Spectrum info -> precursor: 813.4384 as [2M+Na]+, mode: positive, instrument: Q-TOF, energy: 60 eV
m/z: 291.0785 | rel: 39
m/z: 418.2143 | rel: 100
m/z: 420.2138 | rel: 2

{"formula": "C20H33N3O3S", "groups": "sulfonamide, urea, benzene ring", "smiles": "CC1CCC(N(C)C(=O)NCc2ccc(CS(=O)(=O)NC(C)C)cc2)CC1"}
